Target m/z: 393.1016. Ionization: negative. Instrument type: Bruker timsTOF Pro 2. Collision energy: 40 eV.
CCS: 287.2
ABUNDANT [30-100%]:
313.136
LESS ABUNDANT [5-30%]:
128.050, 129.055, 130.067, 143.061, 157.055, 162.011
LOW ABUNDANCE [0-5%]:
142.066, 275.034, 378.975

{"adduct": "[M-H]-", "formula": "C22H19ClN2O3", "smiles": "O=C(c1cc(Cl)cc2cccnc12)N1CCC(C(=O)O)(c2ccccc2)CC1"}
